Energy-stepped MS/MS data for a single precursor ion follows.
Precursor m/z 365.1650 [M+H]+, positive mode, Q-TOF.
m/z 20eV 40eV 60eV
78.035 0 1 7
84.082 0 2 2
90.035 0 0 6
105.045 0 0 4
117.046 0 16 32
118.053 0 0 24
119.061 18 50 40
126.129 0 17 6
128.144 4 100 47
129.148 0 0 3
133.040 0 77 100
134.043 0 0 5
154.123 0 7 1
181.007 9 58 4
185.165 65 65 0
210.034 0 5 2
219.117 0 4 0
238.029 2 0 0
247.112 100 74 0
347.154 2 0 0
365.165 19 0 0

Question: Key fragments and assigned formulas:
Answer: 247.112 C10H19N2O3S+, 185.165 C10H21N2O+, 181.007 C7H5N2O2S+, 128.144 C8H18N+, 126.129 C8H16N+, 119.061 C7H7N2+, 118.053 C7H6N2+, 117.046 C7H5N2+
Question: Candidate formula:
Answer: C17H24N4O3S
Question: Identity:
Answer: N-[2-oxo-2-(3-propylpiperidin-1-yl)ethyl]-1H-pyrrolo[2,3-b]pyridine-3-sulfonamide
Question: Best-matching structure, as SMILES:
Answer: CCCC1CCCN(C(=O)CNS(=O)(=O)c2c[nH]c3ncccc23)C1
